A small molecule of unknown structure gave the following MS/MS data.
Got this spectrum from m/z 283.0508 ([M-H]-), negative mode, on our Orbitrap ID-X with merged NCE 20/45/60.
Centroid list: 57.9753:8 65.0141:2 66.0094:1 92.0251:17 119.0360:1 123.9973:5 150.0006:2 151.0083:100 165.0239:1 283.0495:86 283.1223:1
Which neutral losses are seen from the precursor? C5H8O4 (an anhydropentose) to 151.0083. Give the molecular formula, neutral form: C10H12N4O4S. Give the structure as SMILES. OCC1OC(n2cnc3c(=S)nc[nH]c32)C(O)C1O. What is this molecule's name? (2R,3S,4R,5R)-2-(hydroxymethyl)-5-(6-sulfanylpurin-9-yl)oxolane-3,4-diol.
